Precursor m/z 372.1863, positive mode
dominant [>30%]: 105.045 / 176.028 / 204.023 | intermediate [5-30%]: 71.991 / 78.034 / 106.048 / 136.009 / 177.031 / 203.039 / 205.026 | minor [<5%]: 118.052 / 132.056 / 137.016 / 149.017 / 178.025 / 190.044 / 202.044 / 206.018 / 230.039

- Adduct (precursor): [M+H]+
- Formulas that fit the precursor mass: C19H25N5OS (+2.8 ppm), C14H31FN3O3PS (-4.7 ppm), C13H30N3O7P (-8.4 ppm); 55 CHNOPSFCl formulas within 10 ppm
- Identify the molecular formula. C19H25N5OS
- What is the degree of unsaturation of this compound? 10
- Inferred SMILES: O=C(c1csc(Nc2ccccn2)n1)N1CCCN(CC2CCC2)CC1
- Which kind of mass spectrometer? Bruker timsTOF Pro 2
- Collision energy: 60 eV
- Collision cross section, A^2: 188.6
